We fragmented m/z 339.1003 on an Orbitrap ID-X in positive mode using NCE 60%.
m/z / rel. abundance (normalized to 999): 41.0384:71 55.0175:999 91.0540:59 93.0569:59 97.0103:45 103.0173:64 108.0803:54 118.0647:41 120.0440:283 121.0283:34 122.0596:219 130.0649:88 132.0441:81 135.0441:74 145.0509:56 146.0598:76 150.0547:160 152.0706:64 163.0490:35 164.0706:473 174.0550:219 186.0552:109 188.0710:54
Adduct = [M+H]+
Neutral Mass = 338.0936
Candidate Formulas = C13H20FO7P (-0.1 ppm), C18H15ClN4O (-1.2 ppm), C15H18N2O5S (-1.8 ppm), C9H17F3N2O8 (-2.0 ppm); 47 CHNOPSFCl formulas within 5 ppm
Formula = C15H18N2O5S
Fragments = 164.0706 C9H10NO2+, 120.0440 C7H6NO+, 55.0175 C3H3O+
Smiles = COC(=O)c1ccc(NC(=O)C2CN(S(=O)(=O)C3CC3)C2)cc1
